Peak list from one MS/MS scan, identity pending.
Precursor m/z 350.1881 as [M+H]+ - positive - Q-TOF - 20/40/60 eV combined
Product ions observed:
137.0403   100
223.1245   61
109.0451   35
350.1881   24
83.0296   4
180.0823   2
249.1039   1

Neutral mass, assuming [M+H]+: 350.1881 - 1.0073 = 349.1808 Da.
Elemental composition C18H24FN3O3 (+1.9 ppm, RDBE 8), picked from 39 formulas within 10 ppm.
Major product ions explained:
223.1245 C12H16FN2O+, loss of C6H9NO2
137.0403 C8H6FO+, loss of C10H19N3O2
109.0451 C7H6F+, loss of C11H19N3O3; fluorobenzyl
Formula C18H24FN3O3 - structure C1(CNC(=O)N2CCN(C(=O)c3ccc(C)c(F)c3)CC2)CCCO1.
